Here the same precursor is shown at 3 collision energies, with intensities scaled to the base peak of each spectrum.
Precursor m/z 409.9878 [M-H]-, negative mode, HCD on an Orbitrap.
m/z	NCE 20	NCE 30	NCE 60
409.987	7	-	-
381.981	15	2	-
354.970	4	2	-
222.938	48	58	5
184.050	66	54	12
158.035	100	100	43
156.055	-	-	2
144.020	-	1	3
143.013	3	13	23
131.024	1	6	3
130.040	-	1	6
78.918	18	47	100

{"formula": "C17H10BrN5O3", "smiles": "n1cn(-c2ccc(NC(=O)c3cc(=O)c4ccc(Br)cc4o3)cc2)nn1"}
